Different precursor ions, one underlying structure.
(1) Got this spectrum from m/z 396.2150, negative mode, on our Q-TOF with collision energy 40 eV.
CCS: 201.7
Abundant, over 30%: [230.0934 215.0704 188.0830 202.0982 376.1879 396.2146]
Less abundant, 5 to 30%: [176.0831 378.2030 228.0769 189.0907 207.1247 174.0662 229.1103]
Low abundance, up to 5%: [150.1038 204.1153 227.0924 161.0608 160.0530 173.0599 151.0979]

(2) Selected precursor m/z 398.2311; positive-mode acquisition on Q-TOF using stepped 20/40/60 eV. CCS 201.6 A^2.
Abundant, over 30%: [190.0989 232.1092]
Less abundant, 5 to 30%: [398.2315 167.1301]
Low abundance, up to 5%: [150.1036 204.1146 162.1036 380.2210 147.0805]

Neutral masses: 397.2223 from 396.2150 as [M-H]-, 397.2238 from 398.2311 as [M+H]+.
Question: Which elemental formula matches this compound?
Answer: C20H27N7O2
Question: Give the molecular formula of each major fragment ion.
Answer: from the [M-H]- precursor, 378.2030 C20H24N7O-; 230.0934 C12H12N3O2-; 202.0982 C11H12N3O-; 188.0830 C10H10N3O-; 176.0831 C9H10N3O-
Question: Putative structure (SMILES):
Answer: Cc1cc(CNC(=O)CCc2c(C)c3c(C)nn(C)c3[nH]c2=O)nc(N(C)C)n1
